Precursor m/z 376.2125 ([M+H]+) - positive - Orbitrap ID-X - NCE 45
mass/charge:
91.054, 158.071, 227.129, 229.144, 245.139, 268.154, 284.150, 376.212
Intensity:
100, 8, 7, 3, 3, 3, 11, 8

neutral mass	375.2059
precursor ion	C22H26N5O+
fragments	284.150 C15H18N5O+, 268.154 C15H18N5+, 229.144 C13H17N4+, 227.129 C13H15N4+, 158.071 C9H8N3+, 91.054 C7H7+
neutral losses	C7H8 (toluene) to 284.150
diagnostic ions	91.054 = benzyl/tropylium
formula	C22H25N5O
rdbe	13
groups	amide, aniline nitrogen, benzene ring, pyridine, pyrrolidine, pyrimidine
name	N-BENZYL-N,5,7-TRIMETHYL-4-(PYRROLIDIN-1-YL)PYRIDO[2,3-D]PYRIMIDINE-2-CARBOXAMIDE
smiles	Cc1cc(C)c2c(N3CCCC3)nc(C(=O)N(C)Cc3ccccc3)nc2n1
